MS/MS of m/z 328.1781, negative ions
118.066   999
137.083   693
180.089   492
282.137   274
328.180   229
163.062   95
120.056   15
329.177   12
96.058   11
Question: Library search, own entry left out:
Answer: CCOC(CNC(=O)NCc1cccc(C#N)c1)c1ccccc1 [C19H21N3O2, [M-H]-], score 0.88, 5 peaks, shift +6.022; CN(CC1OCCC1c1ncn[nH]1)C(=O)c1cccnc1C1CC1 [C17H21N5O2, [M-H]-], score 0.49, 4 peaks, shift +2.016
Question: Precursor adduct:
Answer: [M-H]-
Question: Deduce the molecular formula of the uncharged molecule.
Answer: C17H23N5O2
Question: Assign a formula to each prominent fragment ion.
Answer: 180.089 C7H10N5O-, 137.083 C6H9N4-, 118.066 C8H8N-
Question: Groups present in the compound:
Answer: urea, benzene ring
Question: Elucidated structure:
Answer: CCOC(CNC(=O)NC1CCc2ncnn2C1)c1ccccc1
Question: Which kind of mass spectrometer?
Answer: Bruker timsTOF Pro 2
Question: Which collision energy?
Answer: 20 eV
Question: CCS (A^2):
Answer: 182.7
